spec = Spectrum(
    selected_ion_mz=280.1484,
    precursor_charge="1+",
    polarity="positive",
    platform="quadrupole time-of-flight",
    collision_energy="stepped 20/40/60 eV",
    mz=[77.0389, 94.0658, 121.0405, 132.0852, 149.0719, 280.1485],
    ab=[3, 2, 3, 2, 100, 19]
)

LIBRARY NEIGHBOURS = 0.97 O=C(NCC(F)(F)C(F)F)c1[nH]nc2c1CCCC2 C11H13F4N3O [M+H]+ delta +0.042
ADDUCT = [M+H]+
FORMULA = C14H21N3OS
RDBE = 6
SMILES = CC1CN(C(=O)c2[nH]nc3c2CCCC3)CC(C)S1
NAME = 3-(2,6-dimethylthiomorpholine-4-carbonyl)-4,5,6,7-tetrahydro-2H-indazole
